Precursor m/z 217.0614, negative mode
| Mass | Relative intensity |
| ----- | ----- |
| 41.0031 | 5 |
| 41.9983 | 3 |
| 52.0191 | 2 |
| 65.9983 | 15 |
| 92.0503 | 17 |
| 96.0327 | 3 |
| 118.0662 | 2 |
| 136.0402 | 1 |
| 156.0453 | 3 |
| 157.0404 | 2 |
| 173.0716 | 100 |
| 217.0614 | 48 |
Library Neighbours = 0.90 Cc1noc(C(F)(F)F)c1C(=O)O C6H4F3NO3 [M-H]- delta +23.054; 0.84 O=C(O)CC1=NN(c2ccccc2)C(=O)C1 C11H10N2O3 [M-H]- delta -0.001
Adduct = [M-H]-
Candidate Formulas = C9H12F2N2S (-1.1 ppm), C7H14F3O2P (+1.5 ppm), C6H11ClN6O (+1.8 ppm), C11H10N2O3 (-2.1 ppm); 6 CHNOPSFCl formulas within 5 ppm
Formula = C11H10N2O3
Neutral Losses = CO2 (carbon dioxide) to 173.0716
Smiles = CC1=NN(c2ccc(C(=O)O)cc2)C(=O)C1
Instrument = Orbitrap ID-X, MSn scans merged into one pseudo-MS2
Collision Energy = merged NCE 20/30/40/60
